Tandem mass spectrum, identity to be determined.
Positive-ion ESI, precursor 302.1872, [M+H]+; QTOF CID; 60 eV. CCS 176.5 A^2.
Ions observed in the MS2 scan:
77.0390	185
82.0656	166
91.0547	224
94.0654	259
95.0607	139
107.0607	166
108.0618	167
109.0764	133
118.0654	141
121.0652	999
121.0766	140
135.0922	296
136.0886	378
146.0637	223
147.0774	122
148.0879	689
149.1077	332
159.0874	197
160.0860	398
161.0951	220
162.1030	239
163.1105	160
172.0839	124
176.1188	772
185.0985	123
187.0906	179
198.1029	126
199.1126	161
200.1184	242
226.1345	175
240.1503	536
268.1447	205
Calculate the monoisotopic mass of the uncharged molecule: 301.1790
Proposed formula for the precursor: C17H24N3O2+
Base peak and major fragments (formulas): 176.1188 C10H14N3+, 148.0879 C8H10N3+, 121.0652 C8H9O+
Assignment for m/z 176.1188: C10H14N3+
Going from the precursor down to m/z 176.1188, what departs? C7H10O2
Signature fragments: 121.0652 = methoxybenzyl; 91.0547 = benzyl/tropylium
Proposed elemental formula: C17H23N3O2
Calculate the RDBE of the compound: 8
Substructure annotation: alcohol; methoxy; aniline nitrogen; benzene ring; pyrimidine
In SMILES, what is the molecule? COc1ccc(Cc2c(C)nc(NCC(C)O)nc2C)cc1
